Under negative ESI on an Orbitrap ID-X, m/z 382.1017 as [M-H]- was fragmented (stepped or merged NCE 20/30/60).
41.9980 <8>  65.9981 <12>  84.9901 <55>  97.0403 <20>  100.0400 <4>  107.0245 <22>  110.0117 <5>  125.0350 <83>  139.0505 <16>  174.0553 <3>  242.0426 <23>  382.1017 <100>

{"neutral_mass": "383.1093", "formula": "C17H16F3N3O4", "fragments": "139.0505 C6H7N2O2-, 125.0350 C5H5N2O2-, 107.0245 C5H3N2O-, 97.0403 C4H5N2O-, 84.9901 CF3O-", "diagnostic_ions": "41.9980 = cyanate", "smiles": "COC(=O)c1cnn(CC(=O)NC2(c3ccc(OC(F)(F)F)cc3)CC2)c1"}
